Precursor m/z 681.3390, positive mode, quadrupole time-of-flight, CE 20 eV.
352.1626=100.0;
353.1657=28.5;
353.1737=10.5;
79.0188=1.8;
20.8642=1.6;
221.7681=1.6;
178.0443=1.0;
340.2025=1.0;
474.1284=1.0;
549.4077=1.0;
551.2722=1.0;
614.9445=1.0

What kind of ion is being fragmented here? [2M+Na]+
Which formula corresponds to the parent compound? C18H23N3O3
Number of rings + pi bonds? 9
Substructures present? amide, methoxy, urea, benzene ring, piperidine
SMILES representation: COc1ccc(C(=O)N2CCC3C(C2)NC(=O)N3C)cc1C1CC1
